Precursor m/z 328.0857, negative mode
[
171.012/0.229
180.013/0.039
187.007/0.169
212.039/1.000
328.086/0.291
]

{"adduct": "[M-H]-", "candidate_formulas": "C14H19NO6S (-1.0 ppm), C13H14F3N5S (+2.4 ppm), C10H13ClFN9O (+4.3 ppm); 60 CHNOPSFCl formulas within 10 ppm", "formula": "C14H19NO6S", "fragments": "212.039 C9H10NO3S-; 187.007 C7H7O4S-; 180.013 C8H6NO2S-; 171.012 C7H7O3S-", "groups": "carboxylic acid, methoxy, sulfonamide, benzene ring, morpholine", "smiles": "COc1ccccc1S(=O)(=O)N1CC(C)(C)OCC1C(=O)O", "instrument": "Bruker timsTOF Pro 2", "collision_energy": "20 eV", "ccs": "180.1"}
